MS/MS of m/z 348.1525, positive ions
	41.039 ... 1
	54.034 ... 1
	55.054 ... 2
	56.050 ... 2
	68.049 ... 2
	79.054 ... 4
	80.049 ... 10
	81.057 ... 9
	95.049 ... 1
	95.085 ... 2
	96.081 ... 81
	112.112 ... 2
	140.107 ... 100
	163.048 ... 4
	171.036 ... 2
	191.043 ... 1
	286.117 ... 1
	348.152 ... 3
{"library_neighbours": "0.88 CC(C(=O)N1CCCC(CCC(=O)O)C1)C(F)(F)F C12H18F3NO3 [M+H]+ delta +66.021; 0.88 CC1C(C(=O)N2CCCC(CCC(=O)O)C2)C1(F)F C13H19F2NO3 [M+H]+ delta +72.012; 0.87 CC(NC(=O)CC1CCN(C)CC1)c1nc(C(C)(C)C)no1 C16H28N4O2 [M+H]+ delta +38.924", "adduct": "[M+H]+", "neutral_mass": "347.1457", "formula": "C15H20F3N3O3", "smiles": "Cn1nc(C(F)(F)F)cc1CC(=O)N1CCCC(CCC(=O)O)C1", "instrument": "Orbitrap ID-X, MSn scans merged into one pseudo-MS2", "collision_energy": "stepped or merged NCE 20/30/40/60"}
